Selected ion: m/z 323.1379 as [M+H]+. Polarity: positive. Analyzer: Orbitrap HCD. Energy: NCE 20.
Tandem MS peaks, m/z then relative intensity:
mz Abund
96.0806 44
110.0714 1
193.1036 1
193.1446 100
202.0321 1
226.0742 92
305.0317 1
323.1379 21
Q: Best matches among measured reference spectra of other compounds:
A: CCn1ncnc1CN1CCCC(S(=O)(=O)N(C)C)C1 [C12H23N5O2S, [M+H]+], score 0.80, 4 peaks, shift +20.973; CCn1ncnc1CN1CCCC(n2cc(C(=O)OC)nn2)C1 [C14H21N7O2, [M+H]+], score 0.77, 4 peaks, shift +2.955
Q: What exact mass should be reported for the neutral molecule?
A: 322.1309
Q: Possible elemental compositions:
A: C14H19ClN6O (-0.8 ppm), C15H22F3O2P (-1.0 ppm), C11H22N4O5S (-1.5 ppm), C17H17F3N2O (+4.1 ppm), C11H20ClFN6O2 (-4.4 ppm); 24 CHNOPSFCl formulas within 5 ppm
Q: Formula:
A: C14H19ClN6O
Q: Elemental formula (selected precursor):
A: C14H20ClN6O+
Q: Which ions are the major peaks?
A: 226.0742 C10H13ClN3O+; 193.1446 C10H17N4+; 96.0806 C6H10N+
Q: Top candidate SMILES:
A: Cc1nnc(CN2CCC(Oc3ncc(Cl)cn3)CC2)n1C
